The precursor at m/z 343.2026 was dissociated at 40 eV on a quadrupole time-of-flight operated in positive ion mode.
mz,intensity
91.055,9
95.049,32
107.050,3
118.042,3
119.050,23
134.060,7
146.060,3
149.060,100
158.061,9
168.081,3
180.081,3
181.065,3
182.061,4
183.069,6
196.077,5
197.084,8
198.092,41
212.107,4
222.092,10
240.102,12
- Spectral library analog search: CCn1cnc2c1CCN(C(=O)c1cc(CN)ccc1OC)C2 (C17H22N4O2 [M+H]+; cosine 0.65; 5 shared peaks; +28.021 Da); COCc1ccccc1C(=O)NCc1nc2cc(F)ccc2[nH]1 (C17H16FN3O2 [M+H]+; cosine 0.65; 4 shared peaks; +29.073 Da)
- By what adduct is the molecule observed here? [M+H]+
- Possible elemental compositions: C10H27FN8O2S (-2.5 ppm), C20H26N2O3 (+2.9 ppm), C18H28F2N2S (+3.5 ppm); 39 CHNOPSFCl formulas within 10 ppm
- what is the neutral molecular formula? C20H26N2O3
- Which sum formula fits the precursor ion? C20H27N2O3+
- What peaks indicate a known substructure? 91.055 = benzyl/tropylium
- Structure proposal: COCc1ccccc1C(=O)NCC(c1ccc(C)o1)N1CCCC1
- Compound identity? 2-(methoxymethyl)-N-[2-(5-methylfuran-2-yl)-2-(pyrrolidin-1-yl)ethyl]benzamide
